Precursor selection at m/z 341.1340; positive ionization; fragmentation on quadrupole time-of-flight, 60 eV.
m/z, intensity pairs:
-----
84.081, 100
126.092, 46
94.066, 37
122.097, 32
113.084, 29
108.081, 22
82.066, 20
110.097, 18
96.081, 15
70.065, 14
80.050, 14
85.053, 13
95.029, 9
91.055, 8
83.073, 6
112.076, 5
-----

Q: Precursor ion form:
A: [M+H]+
Q: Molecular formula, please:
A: C16H21FN2O3S
Q: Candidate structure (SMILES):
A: CC(=O)N(CC1CCCN1S(=O)(=O)c1ccccc1F)C1CC1
Q: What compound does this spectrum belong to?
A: N-cyclopropyl-N-{[1-(2-fluorobenzenesulfonyl)pyrrolidin-2-yl]methyl}acetamide
